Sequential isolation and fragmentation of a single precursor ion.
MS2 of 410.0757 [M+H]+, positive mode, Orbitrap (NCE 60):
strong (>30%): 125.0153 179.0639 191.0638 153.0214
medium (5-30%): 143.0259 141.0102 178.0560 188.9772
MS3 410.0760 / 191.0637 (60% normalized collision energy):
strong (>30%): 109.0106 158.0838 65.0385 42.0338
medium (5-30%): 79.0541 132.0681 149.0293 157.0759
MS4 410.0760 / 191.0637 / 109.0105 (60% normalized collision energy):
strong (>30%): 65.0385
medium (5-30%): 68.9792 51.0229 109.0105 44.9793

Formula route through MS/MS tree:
C18H21ClN3O2S2+, minus C8H10ClNO2S gives C10H11N2S+, minus C4H6N2 gives C6H5S+
FORMULA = C18H20ClN3O2S2
SMILES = Cc1nn(CCNS(=O)(=O)c2cccc(Cl)c2C)c(C)c1-c1ccsc1
